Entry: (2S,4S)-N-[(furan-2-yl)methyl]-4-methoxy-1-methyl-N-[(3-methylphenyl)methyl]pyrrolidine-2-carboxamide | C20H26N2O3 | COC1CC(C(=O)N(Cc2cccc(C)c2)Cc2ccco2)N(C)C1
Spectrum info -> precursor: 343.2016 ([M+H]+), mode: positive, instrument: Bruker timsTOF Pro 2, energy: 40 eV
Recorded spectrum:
strong (>30%): 82.0662 [C5H8N+] 114.0920 [C6H12NO+]
medium (5-30%): 81.0347 [C5H5O+]
weak (<5%): 105.0707 [C8H9+] 112.0769 [C6H10NO+]
CCS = 182.1
